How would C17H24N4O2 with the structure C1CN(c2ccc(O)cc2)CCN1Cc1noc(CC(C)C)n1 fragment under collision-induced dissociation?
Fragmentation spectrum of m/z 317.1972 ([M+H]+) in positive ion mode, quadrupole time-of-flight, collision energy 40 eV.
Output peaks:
70.065(0.69)
93.034(0.06)
97.077(0.06)
120.045(0.75)
134.060(0.06)
136.076(0.05)
148.076(1.00)
161.073(0.05)
175.087(0.11)
176.095(0.40)
189.103(0.05)
191.118(0.40)
CCS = 183.8
